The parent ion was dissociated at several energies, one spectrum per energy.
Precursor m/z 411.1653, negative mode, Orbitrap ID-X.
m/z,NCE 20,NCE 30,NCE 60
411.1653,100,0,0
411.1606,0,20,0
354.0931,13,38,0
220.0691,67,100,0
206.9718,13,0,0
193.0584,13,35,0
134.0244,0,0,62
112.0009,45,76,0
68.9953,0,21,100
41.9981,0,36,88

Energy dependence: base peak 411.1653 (C19H22F3N4O3-) at low CE -> 68.9953 (CF3-) at high CE.
Question: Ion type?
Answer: [M-H]-
Question: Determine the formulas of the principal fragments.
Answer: 134.0244 C7H4NO2-; 68.9953 CF3-; 41.9981 CNO-
Question: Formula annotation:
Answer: C19H23F3N4O3
Question: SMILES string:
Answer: CCCCOc1ccc(NC(=O)N2CCC(c3nnc(C(F)(F)F)o3)CC2)cc1
